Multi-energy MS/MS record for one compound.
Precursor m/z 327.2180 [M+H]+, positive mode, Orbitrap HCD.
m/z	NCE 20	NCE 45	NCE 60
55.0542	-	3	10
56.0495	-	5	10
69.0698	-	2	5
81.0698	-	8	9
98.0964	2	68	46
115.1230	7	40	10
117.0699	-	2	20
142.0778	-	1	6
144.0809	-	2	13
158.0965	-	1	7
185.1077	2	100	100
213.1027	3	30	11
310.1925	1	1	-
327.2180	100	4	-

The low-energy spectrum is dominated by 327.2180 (C19H27N4O+), the high-energy spectrum by 185.1077 (C12H13N2+).
- Which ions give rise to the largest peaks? 213.1027 C13H13N2O+; 185.1077 C12H13N2+; 144.0809 C10H10N+; 115.1230 C6H15N2+; 98.0964 C6H12N+; 55.0542 C4H7+
- Suggest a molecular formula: C19H26N4O
- Structure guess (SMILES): c1cc(CC(=O)N2CC(CN)CC2C)ccc1-n1nc(C)cc1C
